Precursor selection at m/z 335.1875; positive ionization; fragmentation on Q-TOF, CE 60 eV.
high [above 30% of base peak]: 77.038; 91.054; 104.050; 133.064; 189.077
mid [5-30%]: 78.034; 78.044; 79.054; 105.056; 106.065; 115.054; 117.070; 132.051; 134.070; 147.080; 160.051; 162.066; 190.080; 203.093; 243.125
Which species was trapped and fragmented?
[M+H]+
Proposed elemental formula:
C20H22N4O
Give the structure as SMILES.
C(c1ccccc1)C1CCCN(C(=O)c2ccc3nnn(C)c3c2)C1
